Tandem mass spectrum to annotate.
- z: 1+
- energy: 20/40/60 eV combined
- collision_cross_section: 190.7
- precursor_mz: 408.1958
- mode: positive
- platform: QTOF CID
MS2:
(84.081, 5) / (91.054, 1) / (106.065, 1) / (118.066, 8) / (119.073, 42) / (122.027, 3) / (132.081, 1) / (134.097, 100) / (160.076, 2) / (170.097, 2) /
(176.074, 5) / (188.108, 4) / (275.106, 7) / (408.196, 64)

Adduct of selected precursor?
[M+H]+
Empirical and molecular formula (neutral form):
C20H29N3O4S
Candidate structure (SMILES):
CCc1ccccc1N1CC(C(=O)NC2CCN(S(=O)(=O)CC)CC2)CC1=O
